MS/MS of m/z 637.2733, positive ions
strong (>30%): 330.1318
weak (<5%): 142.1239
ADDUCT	[2M+Na]+
FORMULA	C16H21NO5
SMILES	Cc1coc(C)c1C(=O)NC1CCOC2(C1)CC(C(=O)O)C2
INSTRUMENT	Bruker timsTOF Pro 2
COLLISION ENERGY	60 eV
CCS	240.5
